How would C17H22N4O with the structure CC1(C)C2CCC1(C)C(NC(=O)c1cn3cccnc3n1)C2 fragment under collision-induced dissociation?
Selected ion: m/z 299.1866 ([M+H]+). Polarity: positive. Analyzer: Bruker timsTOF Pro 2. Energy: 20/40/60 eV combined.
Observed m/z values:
> 30 % | 163.0623 [C7H7N4O+] 81.0702 [C6H9+] 146.0356 [C7H4N3O+] 299.1867 [C17H23N4O+]
5–30 % | 137.1333 [C10H17+] 95.0861 [C7H11+] 79.0545 [C6H7+] 118.0410 [C6H4N3+]
≤ 5 % | 67.0546 [C5H7+] 77.0386
